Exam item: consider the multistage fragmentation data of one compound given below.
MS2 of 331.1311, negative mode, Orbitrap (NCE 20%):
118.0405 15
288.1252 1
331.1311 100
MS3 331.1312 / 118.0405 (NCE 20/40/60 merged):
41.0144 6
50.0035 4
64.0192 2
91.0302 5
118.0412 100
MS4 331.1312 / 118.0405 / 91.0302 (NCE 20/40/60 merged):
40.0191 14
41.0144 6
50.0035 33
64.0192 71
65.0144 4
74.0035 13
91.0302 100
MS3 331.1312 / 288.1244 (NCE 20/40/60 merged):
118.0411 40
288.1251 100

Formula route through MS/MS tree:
C18H15N6O-, minus C12H11N3O gives C6H4N3-, minus CHN gives C5H3N2-
C18H15N6O-, minus CHNO gives C17H14N5-
{"adduct": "[M-H]-", "formula": "C18H16N6O", "smiles": "Cc1cc(C)n(-c2ccc(NC(=O)c3[nH]nc4ncccc34)cc2)n1"}
